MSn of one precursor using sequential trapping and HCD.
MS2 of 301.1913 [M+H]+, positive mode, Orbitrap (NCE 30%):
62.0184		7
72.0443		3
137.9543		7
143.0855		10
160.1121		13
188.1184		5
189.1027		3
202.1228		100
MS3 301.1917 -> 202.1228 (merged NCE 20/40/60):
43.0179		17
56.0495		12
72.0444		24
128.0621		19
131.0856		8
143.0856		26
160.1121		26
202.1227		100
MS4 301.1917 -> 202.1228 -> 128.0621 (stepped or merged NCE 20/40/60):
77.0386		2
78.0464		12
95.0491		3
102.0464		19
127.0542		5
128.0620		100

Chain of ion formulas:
C18H25N2O2+ -(C5H9NO)-> C13H16NO+ -(C3H8NO)-> C10H8+
formula: C18H24N2O2
smiles: CC(=O)N1CCC(C(=O)NC2CCC2)(c2ccccc2)CC1
